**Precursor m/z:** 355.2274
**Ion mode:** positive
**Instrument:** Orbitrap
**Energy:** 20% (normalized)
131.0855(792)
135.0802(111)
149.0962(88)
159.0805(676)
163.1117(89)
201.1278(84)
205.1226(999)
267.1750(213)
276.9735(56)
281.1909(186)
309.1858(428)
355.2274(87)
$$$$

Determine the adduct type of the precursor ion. [M+H]+
Chemical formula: C23H30O3
Q: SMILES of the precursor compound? CCOC(=O)C=C(C)C=CC=C(C)C=Cc1c(C)cc(OC)c(C)c1C
Assigned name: etretinate
